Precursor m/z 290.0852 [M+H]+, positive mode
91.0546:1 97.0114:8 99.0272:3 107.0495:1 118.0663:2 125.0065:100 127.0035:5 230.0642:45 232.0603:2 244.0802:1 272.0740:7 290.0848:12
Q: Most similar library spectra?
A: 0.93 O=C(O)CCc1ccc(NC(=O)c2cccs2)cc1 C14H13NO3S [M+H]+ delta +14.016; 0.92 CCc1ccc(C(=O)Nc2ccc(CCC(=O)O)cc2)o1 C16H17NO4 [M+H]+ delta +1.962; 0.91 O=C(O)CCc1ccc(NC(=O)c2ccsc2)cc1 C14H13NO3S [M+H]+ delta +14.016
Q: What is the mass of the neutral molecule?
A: 289.0773
Q: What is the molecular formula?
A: C15H15NO3S
Q: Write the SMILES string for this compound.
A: Cc1ccc(C(=O)Nc2ccc(CCC(=O)O)cc2)s1
Q: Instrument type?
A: Bruker timsTOF Pro 2
Q: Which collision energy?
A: stepped 20/40/60 eV
Q: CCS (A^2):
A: 169.9
